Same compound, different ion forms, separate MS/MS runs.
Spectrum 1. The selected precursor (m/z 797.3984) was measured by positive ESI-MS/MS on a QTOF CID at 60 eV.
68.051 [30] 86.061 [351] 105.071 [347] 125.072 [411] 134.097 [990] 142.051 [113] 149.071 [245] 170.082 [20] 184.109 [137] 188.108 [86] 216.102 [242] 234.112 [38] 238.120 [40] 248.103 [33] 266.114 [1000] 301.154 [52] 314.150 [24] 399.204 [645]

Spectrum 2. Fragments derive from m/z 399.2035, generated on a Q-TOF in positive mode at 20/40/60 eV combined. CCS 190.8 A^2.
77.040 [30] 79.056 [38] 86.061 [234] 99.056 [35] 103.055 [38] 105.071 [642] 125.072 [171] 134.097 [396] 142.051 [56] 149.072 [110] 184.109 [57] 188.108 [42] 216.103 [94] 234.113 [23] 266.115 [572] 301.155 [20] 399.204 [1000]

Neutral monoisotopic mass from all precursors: 398.1956 from 797.3984 as [2M+H]+; 398.1962 from 399.2035 as [M+H]+.
Formula: C21H26N4O4
Fragments: from the [M+H]+ precursor, 266.115 C12H16N3O4+, 134.097 C9H12N+, 125.072 C6H9N2O+, 105.071 C8H9+, 86.061 C4H8NO+
Smiles: CCc1nnc(C2CC(O)CN2C(=O)C2CC(=O)N(CCc3ccccc3)C2)o1
